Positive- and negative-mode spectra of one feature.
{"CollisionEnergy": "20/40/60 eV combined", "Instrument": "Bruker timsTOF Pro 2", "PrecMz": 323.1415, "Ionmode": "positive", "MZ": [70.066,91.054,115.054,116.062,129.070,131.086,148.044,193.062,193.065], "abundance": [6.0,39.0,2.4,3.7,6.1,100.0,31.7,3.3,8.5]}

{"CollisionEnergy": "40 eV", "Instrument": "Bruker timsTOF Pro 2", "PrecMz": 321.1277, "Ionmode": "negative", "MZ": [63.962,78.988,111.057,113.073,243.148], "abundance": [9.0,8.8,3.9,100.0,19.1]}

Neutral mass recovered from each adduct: 322.1342 from 323.1415 as [M+H]+, 322.1350 from 321.1277 as [M-H]-.
Give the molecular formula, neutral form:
C16H22N2O3S
Label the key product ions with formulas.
from the [M-H]- precursor, 113.073 C5H9N2O-; 111.057 C5H7N2O-; 78.988 CH3O2S-; 63.962 O2S-
Report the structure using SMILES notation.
CS(=O)(=O)N1CCCC1C(=O)NC1CCCc2ccccc21
